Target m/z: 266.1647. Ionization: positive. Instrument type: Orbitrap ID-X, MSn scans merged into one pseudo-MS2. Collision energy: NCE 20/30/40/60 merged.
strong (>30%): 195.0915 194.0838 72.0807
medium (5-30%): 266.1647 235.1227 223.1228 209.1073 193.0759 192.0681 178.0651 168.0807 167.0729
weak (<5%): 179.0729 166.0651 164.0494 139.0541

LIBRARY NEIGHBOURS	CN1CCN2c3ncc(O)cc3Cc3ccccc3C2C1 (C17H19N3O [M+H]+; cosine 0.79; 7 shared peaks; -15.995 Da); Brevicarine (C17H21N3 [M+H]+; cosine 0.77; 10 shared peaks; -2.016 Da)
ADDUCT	[M+H]+
NEUTRAL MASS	265.1579
FORMULA	C17H19N3
PRECURSOR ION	C17H20N3+
FRAGMENTS	195.0915 C13H11N2+, 194.0838 C13H10N2+, 72.0807 C4H10N+
SMILES	CN1CCN2c3ncccc3Cc3ccccc3C2C1
NAME	mirtazapine
